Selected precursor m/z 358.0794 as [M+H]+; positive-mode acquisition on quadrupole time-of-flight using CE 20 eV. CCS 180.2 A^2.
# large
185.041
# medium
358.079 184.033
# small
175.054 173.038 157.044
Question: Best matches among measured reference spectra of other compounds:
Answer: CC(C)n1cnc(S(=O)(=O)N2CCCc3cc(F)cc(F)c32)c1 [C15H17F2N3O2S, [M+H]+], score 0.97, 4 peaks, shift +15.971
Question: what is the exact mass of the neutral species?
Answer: 357.0714
Question: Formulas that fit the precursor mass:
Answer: C15H17ClFN3O2S (+2.0 ppm), C14H20N3O2PS2 (-3.7 ppm), C12H15N5O6S (-6.1 ppm); 115 CHNOPSFCl formulas within 10 ppm
Question: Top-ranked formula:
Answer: C15H17ClFN3O2S
Question: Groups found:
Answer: aniline nitrogen, sulfonamide, benzene ring, imidazole, aryl fluoride, aryl chloride
Question: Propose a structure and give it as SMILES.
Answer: CC(C)n1cnc(S(=O)(=O)N2CCCc3cc(Cl)cc(F)c32)c1
